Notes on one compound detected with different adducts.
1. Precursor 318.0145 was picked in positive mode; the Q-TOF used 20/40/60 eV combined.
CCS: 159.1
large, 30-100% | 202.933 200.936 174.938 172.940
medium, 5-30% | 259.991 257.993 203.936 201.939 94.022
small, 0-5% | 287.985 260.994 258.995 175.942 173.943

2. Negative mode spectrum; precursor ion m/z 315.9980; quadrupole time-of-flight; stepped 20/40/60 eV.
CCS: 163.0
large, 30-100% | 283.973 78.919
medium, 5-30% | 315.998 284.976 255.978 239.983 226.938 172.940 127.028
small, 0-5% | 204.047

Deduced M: 317.0072 from 318.0145 as [M+H]+, 317.0053 from 315.9980 as [M-H]-.
Question: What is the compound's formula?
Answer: C12H13BrFNO3
Question: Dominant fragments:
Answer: from the [M-H]- precursor, 283.973 C11H8BrFNO2-, 255.978 C10H8BrFNO-, 239.983 C10H8BrFN-, 172.940 C6H3BrF-, 78.919 Br-
Question: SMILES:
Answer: CCC(NC(=O)c1ccc(F)c(Br)c1)C(=O)OC
